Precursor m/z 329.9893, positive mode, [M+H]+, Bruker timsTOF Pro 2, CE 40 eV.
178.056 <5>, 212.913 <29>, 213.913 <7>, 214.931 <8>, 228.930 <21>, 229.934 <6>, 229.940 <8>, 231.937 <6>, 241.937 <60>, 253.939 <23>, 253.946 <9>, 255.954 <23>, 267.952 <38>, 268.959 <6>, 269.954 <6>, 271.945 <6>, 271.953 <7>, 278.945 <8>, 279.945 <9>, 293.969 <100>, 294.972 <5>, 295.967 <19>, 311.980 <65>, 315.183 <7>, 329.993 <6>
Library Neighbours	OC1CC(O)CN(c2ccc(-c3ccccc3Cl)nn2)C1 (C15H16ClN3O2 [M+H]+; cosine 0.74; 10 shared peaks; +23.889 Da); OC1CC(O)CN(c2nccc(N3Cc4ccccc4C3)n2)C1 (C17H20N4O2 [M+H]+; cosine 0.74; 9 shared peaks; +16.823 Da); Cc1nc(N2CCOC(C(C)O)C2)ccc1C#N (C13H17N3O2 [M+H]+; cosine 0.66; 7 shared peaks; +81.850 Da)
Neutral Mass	328.9834
Formula	C11H12BrN3O2S
Groups	alcohol, pyrrolidine, thiophene, pyrimidine, aryl bromide
Smiles	OCC1CC(O)CN1c1ncc2scc(Br)c2n1
